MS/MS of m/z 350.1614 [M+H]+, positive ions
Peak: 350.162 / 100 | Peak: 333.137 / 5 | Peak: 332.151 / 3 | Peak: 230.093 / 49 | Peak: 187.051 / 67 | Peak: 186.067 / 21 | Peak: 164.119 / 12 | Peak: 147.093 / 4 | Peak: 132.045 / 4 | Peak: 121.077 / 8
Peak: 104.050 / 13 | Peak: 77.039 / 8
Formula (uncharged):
C19H19N5O2
Peak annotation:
333.137 C19H17N4O2+, 230.093 C12H12N3O2+, 187.051 C10H7N2O2+, 186.067 C10H8N3O+, 164.119 C9H14N3+, 121.077 C7H9N2+, 104.050 C7H6N+, 77.039 C6H5+
Characteristic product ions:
77.039 = phenyl
Index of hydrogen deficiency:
13
What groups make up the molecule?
amide, secondary amine, benzene ring, pyridine, piperazine, pyrazole
Give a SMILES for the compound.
O=C(c1nn(-c2ccccc2)cc1O)N1CCNC(c2cccnc2)C1
Identify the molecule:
1-phenyl-3-[3-(pyridin-3-yl)piperazine-1-carbonyl]-1H-pyrazol-4-ol
Instrument:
Bruker timsTOF Pro 2
Energy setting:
stepped 20/40/60 eV
CCS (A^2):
185.8
